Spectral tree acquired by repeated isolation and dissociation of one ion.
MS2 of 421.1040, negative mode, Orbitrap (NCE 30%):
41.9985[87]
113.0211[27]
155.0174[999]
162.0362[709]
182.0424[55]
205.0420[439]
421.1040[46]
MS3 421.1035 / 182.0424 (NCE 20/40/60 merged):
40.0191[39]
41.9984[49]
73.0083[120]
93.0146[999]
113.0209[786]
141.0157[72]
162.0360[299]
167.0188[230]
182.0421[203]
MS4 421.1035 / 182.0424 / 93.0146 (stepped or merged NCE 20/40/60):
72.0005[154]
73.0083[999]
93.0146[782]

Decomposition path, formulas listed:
C20H19F2N2O4S-, minus C11H13NO3S gives C9H6F2NO-, minus C3H4FNO gives C6H2F-
In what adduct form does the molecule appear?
[M-H]-
Predicted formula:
C20H20F2N2O4S
What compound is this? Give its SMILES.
Cc1ccc(S(=O)(=O)CCCN2C(=O)NC(C)(c3ccc(F)cc3F)C2=O)cc1
